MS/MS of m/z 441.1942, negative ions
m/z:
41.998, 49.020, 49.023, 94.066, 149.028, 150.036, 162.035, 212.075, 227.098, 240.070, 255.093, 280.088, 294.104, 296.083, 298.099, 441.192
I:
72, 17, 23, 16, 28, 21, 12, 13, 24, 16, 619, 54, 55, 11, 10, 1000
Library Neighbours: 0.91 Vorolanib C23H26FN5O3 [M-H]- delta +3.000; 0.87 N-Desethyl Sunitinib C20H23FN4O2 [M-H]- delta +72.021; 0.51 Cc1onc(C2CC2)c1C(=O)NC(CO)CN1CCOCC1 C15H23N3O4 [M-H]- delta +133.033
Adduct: [M-H]-
Formula: C23H27FN4O4
Fragments: 41.998 CNO-
Rdbe: 12
Smiles: Cc1[nH]c(C=C2C(=O)Nc3ccc(F)cc32)c(C)c1C(=O)NCC(O)CN1CCOCC1
Instrument: Orbitrap ID-X
Collision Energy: NCE 20/45/60 merged
